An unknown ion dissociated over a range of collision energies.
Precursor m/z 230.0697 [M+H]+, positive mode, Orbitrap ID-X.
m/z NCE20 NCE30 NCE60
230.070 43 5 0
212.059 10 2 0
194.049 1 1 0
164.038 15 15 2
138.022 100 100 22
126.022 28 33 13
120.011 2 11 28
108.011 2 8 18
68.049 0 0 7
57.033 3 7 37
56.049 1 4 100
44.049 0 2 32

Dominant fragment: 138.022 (C3H8NO3S+) at low energy, 56.049 (C3H6N+) at high energy.
1. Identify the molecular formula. C6H15NO6S
2. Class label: Organic acids and derivatives > Organic sulfonic acids and derivatives > Organosulfonic acids and derivatives
3. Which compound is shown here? TES
4. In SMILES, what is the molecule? OS(=O)(=O)CCNC(CO)(CO)CO
